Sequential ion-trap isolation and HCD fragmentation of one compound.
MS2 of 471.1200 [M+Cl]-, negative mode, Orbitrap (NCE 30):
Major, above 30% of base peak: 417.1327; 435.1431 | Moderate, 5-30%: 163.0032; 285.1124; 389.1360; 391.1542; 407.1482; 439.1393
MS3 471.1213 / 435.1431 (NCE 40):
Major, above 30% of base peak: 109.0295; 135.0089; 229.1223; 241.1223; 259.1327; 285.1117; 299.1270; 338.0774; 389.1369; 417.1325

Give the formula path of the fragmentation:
C25H24ClO7-, minus ClH gives C25H23O7-
Formula: C25H24O7
Np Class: Shikimates and Phenylpropanoids > Isoflavonoids
Name: Erysenegalensein J
Smiles: CC(C)=CCc1c2c(c(O)c3c1OC1Oc4cc(O)ccc4C1(O)C3=O)C=CC(C)(C)O2
Reported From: Erythrina senegalensis
